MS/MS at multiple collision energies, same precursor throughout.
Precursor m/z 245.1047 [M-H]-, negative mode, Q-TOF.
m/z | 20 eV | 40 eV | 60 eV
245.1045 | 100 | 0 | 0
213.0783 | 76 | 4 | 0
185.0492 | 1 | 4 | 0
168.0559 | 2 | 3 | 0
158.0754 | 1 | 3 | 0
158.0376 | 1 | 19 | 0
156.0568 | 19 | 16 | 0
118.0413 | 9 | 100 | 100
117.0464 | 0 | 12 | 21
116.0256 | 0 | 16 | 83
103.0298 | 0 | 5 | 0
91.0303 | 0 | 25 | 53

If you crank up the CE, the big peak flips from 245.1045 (C12H13N4O2-) to 118.0413 (C6H4N3-).
Peak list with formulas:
213.0783 C11H9N4O-; 156.0568 C9H6N3-; 118.0413 C6H4N3-; 117.0464 C7H5N2-; 116.0256 C6H2N3-; 91.0303 C5H3N2-
From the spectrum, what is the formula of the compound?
C12H14N4O2
Structure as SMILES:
COC(=O)N1CCC(Nc2ccc(C#N)cn2)C1
